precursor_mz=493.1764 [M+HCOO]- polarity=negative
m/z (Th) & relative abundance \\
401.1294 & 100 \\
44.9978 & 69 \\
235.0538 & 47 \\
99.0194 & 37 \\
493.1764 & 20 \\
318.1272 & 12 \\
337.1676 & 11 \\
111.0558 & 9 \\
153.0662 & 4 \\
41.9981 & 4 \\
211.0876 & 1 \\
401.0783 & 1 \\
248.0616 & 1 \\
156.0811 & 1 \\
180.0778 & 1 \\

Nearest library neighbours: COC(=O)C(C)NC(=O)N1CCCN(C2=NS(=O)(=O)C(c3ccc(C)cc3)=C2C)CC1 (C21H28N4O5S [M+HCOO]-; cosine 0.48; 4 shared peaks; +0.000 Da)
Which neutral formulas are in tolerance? C21H28N4O5S (+0.3 ppm), C18H26F2N4O7 (+2.8 ppm), C23H30Cl2N4O (-3.3 ppm), C17H27F2N6O4P (-3.9 ppm); 103 CHNOPSFCl formulas within 5 ppm
Which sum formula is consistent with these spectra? C21H28N4O5S
Main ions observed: 235.0538 C11H11N2O2S-; 99.0194 C3H3N2O2-; 44.9978 CHO2-
Functional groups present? ester, sulfonamide, urea, benzene ring, piperidine
Molecular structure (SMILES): CCOC(=O)CNC(=O)NC1CCN(C2=NS(=O)(=O)C(c3ccc(C)cc3)=C2C)CC1
Which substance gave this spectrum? ETHYL N-({1-[4-METHYL-5-(4-METHYLPHENYL)-1,1-DIOXIDO-3-ISOTHIAZOLYL]-4-PIPERIDINYL}CARBAMOYL)GLYCINATE
Instrument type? Orbitrap ID-X, MSn scans merged into one pseudo-MS2
Collision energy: merged NCE 15/20/30/40/60
